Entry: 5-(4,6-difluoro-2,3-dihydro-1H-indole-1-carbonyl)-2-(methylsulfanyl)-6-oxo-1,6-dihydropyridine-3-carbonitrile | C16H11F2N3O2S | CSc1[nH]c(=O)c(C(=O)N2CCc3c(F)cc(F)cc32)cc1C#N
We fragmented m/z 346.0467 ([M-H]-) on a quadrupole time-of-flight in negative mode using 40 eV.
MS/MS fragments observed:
- major: 300.060, 154.047, 280.054
- moderate: 119.024, 136.010, 117.009, 162.997, 118.017, 346.049, 152.032, 310.011, 90.023, 282.049, 147.019, 311.017, 89.999, 120.986, 149.989, 103.030, 164.005
Ion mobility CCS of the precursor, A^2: 256.6
